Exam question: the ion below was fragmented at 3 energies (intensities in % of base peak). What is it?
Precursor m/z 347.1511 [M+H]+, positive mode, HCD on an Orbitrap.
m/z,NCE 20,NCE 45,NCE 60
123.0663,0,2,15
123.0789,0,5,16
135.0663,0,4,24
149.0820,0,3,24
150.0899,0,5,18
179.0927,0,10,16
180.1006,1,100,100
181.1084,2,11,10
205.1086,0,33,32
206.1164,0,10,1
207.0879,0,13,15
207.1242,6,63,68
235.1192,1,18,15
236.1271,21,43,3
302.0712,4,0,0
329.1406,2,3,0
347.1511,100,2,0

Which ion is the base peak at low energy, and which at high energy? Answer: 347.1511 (C17H20FN4O3+) and 180.1006 (C8H12N4O+), respectively.
1. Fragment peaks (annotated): 235.1192 C11H15N4O2+; 207.1242 C10H15N4O+; 207.0879 C9H11N4O2+; 205.1086 C10H13N4O+; 181.1084 C8H13N4O+; 180.1006 C8H12N4O+; 179.0927 C8H11N4O+; 150.0899 C7H10N4+
2. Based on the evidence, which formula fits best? C17H19FN4O3
3. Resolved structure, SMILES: CC(Oc1ccc(F)cc1)C(=O)Nc1cc(N2CCOCC2)ncn1
